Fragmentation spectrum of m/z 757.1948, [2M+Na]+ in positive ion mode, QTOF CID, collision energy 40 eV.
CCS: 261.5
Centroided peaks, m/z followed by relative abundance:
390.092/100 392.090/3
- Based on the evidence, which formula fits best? C16H21N3O3S2
